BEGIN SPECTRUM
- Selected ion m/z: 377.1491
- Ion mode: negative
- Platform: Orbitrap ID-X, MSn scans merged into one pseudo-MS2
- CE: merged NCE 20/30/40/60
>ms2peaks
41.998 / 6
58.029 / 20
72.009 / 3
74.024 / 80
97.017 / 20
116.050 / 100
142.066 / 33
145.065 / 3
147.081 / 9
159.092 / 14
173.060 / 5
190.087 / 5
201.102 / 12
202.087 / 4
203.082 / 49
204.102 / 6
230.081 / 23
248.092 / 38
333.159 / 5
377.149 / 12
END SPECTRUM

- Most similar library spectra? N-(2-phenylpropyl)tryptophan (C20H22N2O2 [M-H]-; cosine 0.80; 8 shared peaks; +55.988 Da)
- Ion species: [M-H]-
- What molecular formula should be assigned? C22H22N2O4
- Interpreted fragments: 248.092 C13H14NO4-, 203.082 C11H11N2O2-, 142.066 C10H8N-, 116.050 C8H6N-, 74.024 C2H4NO2-
- Which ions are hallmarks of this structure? 74.024 = glycinate
- Which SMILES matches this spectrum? O=C(CCc1ccc2c(c1)CCO2)NC(Cc1c[nH]c2ccccc12)C(=O)O
